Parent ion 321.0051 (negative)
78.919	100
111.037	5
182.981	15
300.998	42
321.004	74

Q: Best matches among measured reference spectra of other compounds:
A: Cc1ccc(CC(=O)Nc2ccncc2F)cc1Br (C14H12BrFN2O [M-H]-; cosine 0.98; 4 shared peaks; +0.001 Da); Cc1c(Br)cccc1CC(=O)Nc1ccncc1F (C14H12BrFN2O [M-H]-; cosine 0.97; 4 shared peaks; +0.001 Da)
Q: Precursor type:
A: [M-H]-
Q: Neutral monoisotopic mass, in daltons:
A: 322.0117
Q: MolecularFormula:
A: C14H12BrFN2O
Q: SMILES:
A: CC(C(=O)Nc1ccncc1F)c1ccc(Br)cc1
Q: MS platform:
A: Bruker timsTOF Pro 2
Q: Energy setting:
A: stepped 20/40/60 eV
Q: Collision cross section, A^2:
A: 166.7
